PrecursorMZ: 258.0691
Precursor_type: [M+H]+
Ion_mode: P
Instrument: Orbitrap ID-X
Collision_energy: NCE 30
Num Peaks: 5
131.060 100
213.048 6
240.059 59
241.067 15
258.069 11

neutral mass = 257.0623
formula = C13H11N3OS
fragments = 241.067 C13H11N3S+, 240.059 C13H10N3S+, 131.060 C8H7N2+
smiles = ON=C(Cc1nc2ccccc2[nH]1)c1cccs1
